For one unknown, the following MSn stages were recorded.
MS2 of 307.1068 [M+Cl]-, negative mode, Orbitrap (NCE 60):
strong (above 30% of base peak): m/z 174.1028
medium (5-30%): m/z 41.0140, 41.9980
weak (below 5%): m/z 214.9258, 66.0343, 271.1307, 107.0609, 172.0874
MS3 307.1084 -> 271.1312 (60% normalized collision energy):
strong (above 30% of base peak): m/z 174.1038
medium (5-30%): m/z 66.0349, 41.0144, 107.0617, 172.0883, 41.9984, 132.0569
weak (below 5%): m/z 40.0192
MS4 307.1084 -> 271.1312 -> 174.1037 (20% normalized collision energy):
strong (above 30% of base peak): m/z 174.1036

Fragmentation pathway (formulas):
C13H16ClN6O- -(ClH)-> C13H15N6O- -(C3H3N3O)-> C10H12N3-
FORMULA: C13H16N6O
SMILES: O=c1[nH]nc(CNc2nc(C3CC3)nc3c2CCC3)[nH]1
